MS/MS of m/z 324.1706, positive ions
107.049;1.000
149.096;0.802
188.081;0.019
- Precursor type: [M+H]+
- Write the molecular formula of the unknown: C19H21N3O2
- Can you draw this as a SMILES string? Cc1ccn2cc(C(=O)NCc3ccc(OC(C)C)cc3)nc2c1
- Name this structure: 7-METHYL-N-{[4-(PROPAN-2-YLOXY)PHENYL]METHYL}IMIDAZO[1,2-A]PYRIDINE-2-CARBOXAMIDE
- Instrument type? Orbitrap ID-X
- CE: NCE 20
